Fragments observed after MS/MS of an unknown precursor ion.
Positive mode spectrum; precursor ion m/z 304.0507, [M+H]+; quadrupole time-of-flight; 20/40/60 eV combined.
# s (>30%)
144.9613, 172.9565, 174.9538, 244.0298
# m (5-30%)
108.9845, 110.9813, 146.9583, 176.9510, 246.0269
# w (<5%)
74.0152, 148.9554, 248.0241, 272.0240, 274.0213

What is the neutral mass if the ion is [M+H]+? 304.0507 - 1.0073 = 303.0434 Da.
Formula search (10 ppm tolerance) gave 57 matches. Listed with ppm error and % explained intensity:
C13H15Cl2NO3 +1.7 ppm, 60%
C12H15ClNO4P +2.3 ppm, 60%
C8H13F3N3O2PS +5.3 ppm, 46%
Candidate C13H15Cl2NO3 preferred (+1.7 ppm, RDBE 6); candidates such as C12H15ClNO4P achieve the same coverage only with more heteroatom kinds.
Fragment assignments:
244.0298 C11H12Cl2NO+, loss of C2H4O2
172.9565 C7H3Cl2O+, loss of C6H13NO2
144.9613 C6H3Cl2+, loss of C7H13NO3
108.9845 C6H2Cl+, loss of C7H14ClNO3
Fragment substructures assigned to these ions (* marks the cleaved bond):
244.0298 *C(NC(=O)c1ccc(Cl)cc1Cl)C(C)C
172.9565 *C(=O)c1ccc(Cl)cc1Cl
144.9613 *c1ccc(Cl)cc1Cl
Match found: C13H15Cl2NO3 / COC(=O)C(NC(=O)c1ccc(Cl)cc1Cl)C(C)C
